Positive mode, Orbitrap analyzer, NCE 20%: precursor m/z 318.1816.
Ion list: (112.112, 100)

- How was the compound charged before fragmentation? [M+H]+
- Based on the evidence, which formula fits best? C17H23N3O3
- What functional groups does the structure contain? methoxy; tertiary amine; benzene ring; piperidine
- Assigned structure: COc1ccc(-c2noc(CN3CCC(C)CC3)n2)cc1OC
